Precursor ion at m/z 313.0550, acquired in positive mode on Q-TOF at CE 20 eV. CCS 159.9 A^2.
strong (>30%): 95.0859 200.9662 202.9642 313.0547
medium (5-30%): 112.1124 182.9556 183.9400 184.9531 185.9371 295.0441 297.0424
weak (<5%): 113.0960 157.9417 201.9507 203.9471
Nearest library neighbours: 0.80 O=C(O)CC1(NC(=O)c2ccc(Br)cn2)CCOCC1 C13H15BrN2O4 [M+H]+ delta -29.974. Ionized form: [M+H]+. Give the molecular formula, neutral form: C13H17BrN2O2. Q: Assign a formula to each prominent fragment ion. 295.0441 C13H16BrN2O+; 200.9662 C6H6BrN2O+; 183.9400 C6H3BrNO+; 182.9556 C6H4BrN2+; 113.0960 C7H13O+; 112.1124 C7H14N+; 95.0859 C7H11+. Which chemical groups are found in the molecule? amide, alcohol, pyridine, aryl bromide. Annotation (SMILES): O=C(NC1CCCC1CCO)c1ncccc1Br.
